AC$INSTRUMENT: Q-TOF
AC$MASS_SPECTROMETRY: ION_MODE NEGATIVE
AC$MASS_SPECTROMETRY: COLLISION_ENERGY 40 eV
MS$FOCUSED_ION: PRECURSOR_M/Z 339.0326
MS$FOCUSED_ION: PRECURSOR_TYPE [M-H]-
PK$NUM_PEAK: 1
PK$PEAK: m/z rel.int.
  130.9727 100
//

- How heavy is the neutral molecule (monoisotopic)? 340.0397
- Candidate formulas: C13H13ClN4O3S (+0.6 ppm), C12H13N4O4PS (+1.1 ppm), C14H8F4N4S (-2.1 ppm), C10H11ClF2N4O5 (+3.7 ppm), C9H14ClF4N2O3P (+9.4 ppm); 132 CHNOPSFCl formulas within 10 ppm
- Molecular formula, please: C13H13ClN4O3S
- Unsaturation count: 9
- Which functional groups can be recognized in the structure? carboxylic acid, amide, thiophene, aryl chloride
- Structure, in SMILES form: Cc1csc(C(=O)N2Cc3nnc(C)n3CC2C(=O)O)c1Cl
